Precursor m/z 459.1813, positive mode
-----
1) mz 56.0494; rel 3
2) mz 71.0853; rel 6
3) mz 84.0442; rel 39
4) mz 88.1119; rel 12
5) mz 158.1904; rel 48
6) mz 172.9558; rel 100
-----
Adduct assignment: [M+H]+
Candidate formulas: C22H32Cl2N2O4 (+0.2 ppm), C29H30OS2 (+0.5 ppm), C21H32ClN2O5P (+0.6 ppm), C19H33Cl2FN2O5 (-2.3 ppm), C27H27N2O3P (-4.2 ppm); 124 CHNOPSFCl formulas within 5 ppm
Based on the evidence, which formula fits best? C22H32Cl2N2O4
Loss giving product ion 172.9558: C15H30N2O3
Canonical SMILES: CCCCCN(CCCCC)C(=O)C(CCC(=O)O)NC(=O)c1ccc(Cl)c(Cl)c1
What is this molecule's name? Lorglumide
Which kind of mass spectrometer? Orbitrap ID-X
Which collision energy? NCE 60
